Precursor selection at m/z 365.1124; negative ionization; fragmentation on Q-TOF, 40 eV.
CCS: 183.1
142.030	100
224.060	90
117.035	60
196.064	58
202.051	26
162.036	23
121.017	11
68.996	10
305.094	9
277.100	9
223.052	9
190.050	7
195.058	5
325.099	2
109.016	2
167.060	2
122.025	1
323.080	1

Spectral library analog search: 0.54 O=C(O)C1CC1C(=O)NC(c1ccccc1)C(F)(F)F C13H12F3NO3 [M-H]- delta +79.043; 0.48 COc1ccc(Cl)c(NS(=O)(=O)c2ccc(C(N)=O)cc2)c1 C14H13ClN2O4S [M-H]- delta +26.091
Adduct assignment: [M-H]-
Monoisotopic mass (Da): 366.1191
Which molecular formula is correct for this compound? C18H17F3N2O3
Number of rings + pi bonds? 10
Give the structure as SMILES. O=C(NC(c1ccccc1)C(F)(F)F)C1CC(=O)N(Cc2ccco2)C1
Which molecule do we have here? 1-[(furan-2-yl)methyl]-5-oxo-N-(2,2,2-trifluoro-1-phenylethyl)pyrrolidine-3-carboxamide
